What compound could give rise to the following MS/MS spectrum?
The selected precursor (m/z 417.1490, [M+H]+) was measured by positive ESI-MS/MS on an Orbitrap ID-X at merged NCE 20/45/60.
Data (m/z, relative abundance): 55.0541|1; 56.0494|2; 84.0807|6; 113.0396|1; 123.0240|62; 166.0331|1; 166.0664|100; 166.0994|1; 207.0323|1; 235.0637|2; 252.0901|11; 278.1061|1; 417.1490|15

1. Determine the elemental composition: C21H22ClFN4O2
2. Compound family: Benzenoids > Benzene and substituted derivatives > Benzoic acids and derivatives
3. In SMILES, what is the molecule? c1cc(F)ccc1C(=O)NCCN1CCC(n2c(=O)[nH]c3cc(Cl)ccc32)CC1
4. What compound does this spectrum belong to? Halopemide
